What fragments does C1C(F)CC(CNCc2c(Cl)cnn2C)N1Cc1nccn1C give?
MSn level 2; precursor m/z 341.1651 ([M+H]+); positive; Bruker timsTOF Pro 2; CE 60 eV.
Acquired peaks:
# MZ	I
82.0657	90
83.0610	43
95.0609	999
102.0718	146
116.0871	47
129.0218	568
CCS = 175.2
